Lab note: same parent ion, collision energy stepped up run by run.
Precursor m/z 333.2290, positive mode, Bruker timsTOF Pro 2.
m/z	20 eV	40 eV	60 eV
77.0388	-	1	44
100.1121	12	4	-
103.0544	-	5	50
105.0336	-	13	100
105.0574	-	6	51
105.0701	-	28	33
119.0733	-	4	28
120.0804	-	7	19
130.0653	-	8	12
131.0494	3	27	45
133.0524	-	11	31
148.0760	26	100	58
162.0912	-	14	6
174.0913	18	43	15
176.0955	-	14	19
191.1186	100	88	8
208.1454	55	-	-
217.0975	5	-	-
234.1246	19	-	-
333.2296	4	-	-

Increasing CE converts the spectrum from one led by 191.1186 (C11H15N2O+) to one led by 105.0336 (C7H5O+).
{"adduct": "[M+H]+", "fragments": "234.1246 C12H16N3O2+; 208.1454 C11H18N3O+; 191.1186 C11H15N2O+; 176.0955 C10H12N2O+; 174.0913 C11H12NO+; 162.0912 C10H12NO+; 148.0760 C9H10NO+; 131.0494 C9H7O+", "formula": "C18H28N4O2", "smiles": "CC(N)c1ccc(C(=O)NCCNC(=O)NC2CCCCC2)cc1"}
